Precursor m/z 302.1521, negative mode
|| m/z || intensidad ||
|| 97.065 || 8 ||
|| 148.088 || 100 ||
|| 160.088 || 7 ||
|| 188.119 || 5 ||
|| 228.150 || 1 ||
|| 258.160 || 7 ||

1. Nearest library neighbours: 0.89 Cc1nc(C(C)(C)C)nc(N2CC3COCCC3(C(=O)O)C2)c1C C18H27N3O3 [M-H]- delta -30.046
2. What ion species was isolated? [M-H]-
3. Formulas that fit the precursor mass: C8H23ClFN7O2 (+2.6 ppm), C16H21N3O3 (+3.6 ppm), C13H22F5NO (-9.2 ppm); 22 CHNOPSFCl formulas within 10 ppm
4. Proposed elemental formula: C16H21N3O3
5. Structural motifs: carboxylic acid, pyrrolidine, pyrimidine
6. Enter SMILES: C1OCCC2(C(=O)O)CN(c3cc(C)nc(C4CC4)n3)CC12
7. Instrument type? Bruker timsTOF Pro 2
8. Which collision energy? 40 eV
9. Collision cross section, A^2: 206.0
